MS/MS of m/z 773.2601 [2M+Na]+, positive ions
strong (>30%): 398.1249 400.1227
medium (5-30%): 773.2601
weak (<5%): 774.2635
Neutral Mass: 375.1350
Formula: C19H22ClN3O3
Instrument: Bruker timsTOF Pro 2
Collision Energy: 20 eV
Ccs: 272.7
